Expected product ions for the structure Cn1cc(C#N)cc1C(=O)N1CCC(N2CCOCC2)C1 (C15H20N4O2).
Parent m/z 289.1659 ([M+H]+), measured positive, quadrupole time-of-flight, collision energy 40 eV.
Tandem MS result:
strong (>30%): 133.040
medium (5-30%): 78.035 105.046
weak (<5%): 96.045 261.135
